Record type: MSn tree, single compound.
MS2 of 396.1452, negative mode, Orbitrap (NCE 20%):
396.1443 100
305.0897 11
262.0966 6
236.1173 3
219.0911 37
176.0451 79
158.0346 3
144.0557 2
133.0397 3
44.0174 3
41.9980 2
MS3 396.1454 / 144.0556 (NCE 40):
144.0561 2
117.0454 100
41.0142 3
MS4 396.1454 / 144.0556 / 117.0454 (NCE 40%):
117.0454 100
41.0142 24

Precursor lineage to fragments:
C23H18N5O2-, minus C15H12N2O2 gives C8H6N3-, minus CHN gives C7H5N2-
Identify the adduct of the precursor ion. [M-H]-
Candidate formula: C23H19N5O2
What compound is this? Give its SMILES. O=C(NC(Cc1ccccc1)c1nc2ccccc2[nH]1)c1cc(-c2ccco2)[nH]n1
